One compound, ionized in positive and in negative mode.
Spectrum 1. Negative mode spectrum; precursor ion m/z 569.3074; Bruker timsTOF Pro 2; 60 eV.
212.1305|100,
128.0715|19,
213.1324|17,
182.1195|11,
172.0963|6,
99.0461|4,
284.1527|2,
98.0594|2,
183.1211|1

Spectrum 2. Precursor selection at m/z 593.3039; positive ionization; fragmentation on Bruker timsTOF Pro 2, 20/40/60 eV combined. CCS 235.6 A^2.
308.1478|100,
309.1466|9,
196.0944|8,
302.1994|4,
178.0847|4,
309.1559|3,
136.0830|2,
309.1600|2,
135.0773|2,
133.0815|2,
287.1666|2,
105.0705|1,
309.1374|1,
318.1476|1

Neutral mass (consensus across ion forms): 285.1573 from 569.3074 as [2M-H]-, 285.1573 from 593.3039 as [2M+Na]+
Identify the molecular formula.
C14H23NO5
Main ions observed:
from the [2M-H]- precursor, 212.1305 C11H18NO3-, 182.1195 C10H16NO2-, 172.0963 C8H14NO3-, 128.0715 C6H10NO2-, 99.0461 C5H7O2-
Please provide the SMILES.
O=C(O)CCN(CC1CCCO1)C(=O)C1CCCOC1
